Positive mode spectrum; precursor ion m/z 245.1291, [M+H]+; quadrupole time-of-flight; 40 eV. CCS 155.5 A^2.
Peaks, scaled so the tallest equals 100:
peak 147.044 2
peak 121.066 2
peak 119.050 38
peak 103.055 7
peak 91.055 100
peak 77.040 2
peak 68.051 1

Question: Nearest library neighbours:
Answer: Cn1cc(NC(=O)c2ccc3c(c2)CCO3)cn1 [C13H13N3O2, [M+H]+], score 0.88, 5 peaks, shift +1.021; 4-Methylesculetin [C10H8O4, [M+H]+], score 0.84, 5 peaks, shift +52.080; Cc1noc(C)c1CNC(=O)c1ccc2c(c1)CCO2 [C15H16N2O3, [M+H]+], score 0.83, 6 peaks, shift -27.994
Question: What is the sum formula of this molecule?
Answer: C14H16N2O2
Question: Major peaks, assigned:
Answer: 119.050 C8H7O+, 103.055 C8H7+, 91.055 C7H7+
Question: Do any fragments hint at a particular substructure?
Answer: 91.055 = benzyl/tropylium
Question: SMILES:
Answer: C(=O)(C1Cc2ccccc2O1)N(C)C(C)CC#N
